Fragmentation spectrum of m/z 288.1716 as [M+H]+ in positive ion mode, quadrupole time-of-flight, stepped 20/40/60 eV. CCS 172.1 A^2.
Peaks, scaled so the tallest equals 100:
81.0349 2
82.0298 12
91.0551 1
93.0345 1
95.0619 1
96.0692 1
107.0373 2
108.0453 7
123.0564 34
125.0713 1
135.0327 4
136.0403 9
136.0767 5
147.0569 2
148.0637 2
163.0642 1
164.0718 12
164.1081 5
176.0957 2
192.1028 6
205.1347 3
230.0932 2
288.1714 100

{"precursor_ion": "C16H22N3O2+", "fragments": "192.1028 C11H14NO2+, 164.1081 C10H14NO+, 164.0718 C9H10NO2+, 123.0564 C6H7N2O+, 108.0453 C6H6NO+", "formula": "C16H21N3O2", "groups": "amide, benzene ring, pyrazole", "smiles": "CCOc1ccc(N(CC)C(=O)c2cn(C)nc2C)cc1"}
